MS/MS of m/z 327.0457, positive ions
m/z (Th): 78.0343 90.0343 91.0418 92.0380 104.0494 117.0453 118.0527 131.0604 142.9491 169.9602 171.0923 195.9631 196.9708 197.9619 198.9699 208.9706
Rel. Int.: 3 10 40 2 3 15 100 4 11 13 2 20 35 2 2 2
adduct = [M+H]+
formula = C12H15BrN4O2
smiles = CC(CO)(CO)Cn1cc(-c2cncc(Br)c2)nn1
name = 2-{[4-(5-bromopyridin-3-yl)-1H-1,2,3-triazol-1-yl]methyl}-2-methylpropane-1,3-diol
instrument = Bruker timsTOF Pro 2
collision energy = 60 eV
ccs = 173.3
